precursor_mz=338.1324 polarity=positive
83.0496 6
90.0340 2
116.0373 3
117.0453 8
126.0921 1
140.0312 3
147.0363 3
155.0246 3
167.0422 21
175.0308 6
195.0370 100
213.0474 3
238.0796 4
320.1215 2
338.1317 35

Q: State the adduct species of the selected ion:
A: [M+H]+
Q: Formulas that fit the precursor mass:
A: C16H20FN3O2S (-2.7 ppm), C16H17F2N3O3 (+3.9 ppm), C16H17F6N (-4.1 ppm), C11H23F4N3S2 (-5.4 ppm), C13H24ClN3O3S (+7.2 ppm); 58 CHNOPSFCl formulas within 10 ppm
Q: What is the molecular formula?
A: C16H17F2N3O3
Q: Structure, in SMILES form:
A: O=C(c1cccc2[nH]c(C(F)F)nc12)N1CCOC2(CCOC2)C1
Q: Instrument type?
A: Bruker timsTOF Pro 2
Q: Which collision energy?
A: 20/40/60 eV combined
Q: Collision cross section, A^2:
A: 171.9
